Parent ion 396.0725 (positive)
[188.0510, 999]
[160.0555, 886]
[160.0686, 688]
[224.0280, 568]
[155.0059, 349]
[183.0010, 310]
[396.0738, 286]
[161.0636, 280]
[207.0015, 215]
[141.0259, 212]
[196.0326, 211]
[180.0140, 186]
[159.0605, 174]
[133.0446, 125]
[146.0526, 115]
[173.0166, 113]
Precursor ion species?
[M+H]+
What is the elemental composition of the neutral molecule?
C18H13ClF3N3O2
PRECURSOR_FORMULA:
C18H14ClF3N3O2+
Main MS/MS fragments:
196.0326 C10H8ClFN+, 188.0510 C11H7FNO+, 161.0636 C10H8FN+, 160.0555 C10H7FN+, 159.0605 C11H8F+, 141.0259 C6H3F2N2+
Can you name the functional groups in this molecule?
ester; methoxy; benzene ring; pyridine; aryl fluoride; aryl chloride
Give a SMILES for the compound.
COC(=O)C1=C(C)NC(c2ncc(F)cc2F)=NC1c1ccc(F)cc1Cl
Proper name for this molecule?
Bay 41-4109 racemate
Which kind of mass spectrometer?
Orbitrap ID-X
Which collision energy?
merged NCE 20/45/60
